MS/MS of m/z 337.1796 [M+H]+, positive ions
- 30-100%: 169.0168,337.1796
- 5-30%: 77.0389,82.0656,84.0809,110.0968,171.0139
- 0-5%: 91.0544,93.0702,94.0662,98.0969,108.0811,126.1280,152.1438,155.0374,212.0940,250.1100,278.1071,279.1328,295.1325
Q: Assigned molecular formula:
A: C17H25ClN4O
Q: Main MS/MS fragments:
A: 169.0168 C7H6ClN2O+; 110.0968 C7H12N+; 77.0389 C6H5+
Q: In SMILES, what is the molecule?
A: CC(C)N1C2CCC1CN(C(=O)c1[nH]nc(C3CC3)c1Cl)CC2
Q: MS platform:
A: Bruker timsTOF Pro 2
Q: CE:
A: 20/40/60 eV combined
Q: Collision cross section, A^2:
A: 179.2
